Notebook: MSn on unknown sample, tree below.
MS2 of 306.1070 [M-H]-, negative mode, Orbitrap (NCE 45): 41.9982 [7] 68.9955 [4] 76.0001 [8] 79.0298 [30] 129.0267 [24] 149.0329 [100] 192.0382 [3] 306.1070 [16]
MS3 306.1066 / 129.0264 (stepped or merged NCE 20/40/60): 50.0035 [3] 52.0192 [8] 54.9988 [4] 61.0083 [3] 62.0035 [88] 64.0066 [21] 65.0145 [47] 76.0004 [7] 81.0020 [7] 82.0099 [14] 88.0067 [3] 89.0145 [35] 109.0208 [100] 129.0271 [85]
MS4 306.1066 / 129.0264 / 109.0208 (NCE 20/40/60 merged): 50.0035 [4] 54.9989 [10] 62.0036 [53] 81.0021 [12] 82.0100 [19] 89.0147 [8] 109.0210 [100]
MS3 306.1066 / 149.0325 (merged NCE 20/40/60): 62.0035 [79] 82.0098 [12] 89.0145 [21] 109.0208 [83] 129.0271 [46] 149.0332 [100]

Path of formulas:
C12H15F3N3O3-, minus C7H12FNO3 gives C5H3F2N2-, minus FH gives C5H2FN2-
C12H15F3N3O3-, minus C7H11NO3 gives C5H4F3N2-
Formula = C12H16F3N3O3
Smiles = Cc1c(C(=O)NC2(CCO)CCOC2)n[nH]c1C(F)(F)F
